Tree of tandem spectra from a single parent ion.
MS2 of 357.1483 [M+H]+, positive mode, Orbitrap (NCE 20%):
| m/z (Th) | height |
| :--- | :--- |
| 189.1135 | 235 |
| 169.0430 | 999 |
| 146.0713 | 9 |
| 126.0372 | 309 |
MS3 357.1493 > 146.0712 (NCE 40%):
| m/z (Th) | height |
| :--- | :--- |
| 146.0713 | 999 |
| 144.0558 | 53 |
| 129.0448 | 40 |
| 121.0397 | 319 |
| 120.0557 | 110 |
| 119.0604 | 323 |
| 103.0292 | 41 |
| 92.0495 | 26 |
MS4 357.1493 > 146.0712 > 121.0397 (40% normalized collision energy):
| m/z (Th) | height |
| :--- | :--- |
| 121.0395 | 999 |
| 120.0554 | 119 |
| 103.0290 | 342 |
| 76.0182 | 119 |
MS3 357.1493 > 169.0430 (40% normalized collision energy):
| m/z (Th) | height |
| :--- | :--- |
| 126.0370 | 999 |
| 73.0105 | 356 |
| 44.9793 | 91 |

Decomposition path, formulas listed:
C17H21N6OS+ -(C9H13N3OS)-> C8H8N3+
C17H21N6OS+ -(C10H12N4)-> C7H9N2OS+
{"formula": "C17H20N6OS", "smiles": "Cc1csc(C(C)NC(=O)N2CCN(c3ccc(C#N)cn3)CC2)n1", "name": "4-(5-cyanopyridin-2-yl)-N-[1-(4-methyl-1,3-thiazol-2-yl)ethyl]piperazine-1-carboxamide"}
